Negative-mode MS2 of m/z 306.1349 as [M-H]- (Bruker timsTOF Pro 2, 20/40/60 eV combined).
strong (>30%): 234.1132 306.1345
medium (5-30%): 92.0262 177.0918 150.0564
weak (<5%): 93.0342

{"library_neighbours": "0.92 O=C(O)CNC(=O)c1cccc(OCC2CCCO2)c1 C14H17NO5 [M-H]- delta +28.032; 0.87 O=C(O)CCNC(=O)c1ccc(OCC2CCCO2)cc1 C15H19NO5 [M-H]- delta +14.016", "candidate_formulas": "C16H21NO5 (+0.7 ppm), C14H23F2NO2S (+1.4 ppm), C9H21N7O3S (-1.6 ppm), C11H22ClF4N3 (-5.4 ppm), C14H18FN5O2 (-7.4 ppm); 24 CHNOPSFCl formulas within 10 ppm", "formula": "C16H21NO5", "smiles": "C(Oc1cccc(C(=O)N(C)CCC(=O)O)c1)C1CCCO1", "name": "3-(N-methyl-1-{3-[(oxolan-2-yl)methoxy]phenyl}formamido)propanoic acid"}
